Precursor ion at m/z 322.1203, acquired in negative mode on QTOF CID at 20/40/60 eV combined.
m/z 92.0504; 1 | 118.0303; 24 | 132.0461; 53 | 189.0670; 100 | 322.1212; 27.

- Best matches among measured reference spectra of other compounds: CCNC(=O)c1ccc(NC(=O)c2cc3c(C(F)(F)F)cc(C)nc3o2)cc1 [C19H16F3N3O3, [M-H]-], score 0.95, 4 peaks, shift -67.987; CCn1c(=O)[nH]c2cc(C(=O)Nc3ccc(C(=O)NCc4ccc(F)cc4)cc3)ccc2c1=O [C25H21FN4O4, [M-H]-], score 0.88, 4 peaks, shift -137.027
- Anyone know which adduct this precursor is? [M-H]-
- Anyone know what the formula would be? C18H17N3O3
- Write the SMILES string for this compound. O=C(Nc1cccc(C(=O)NCC)c1)c1cc2nc(C)ccc2o1
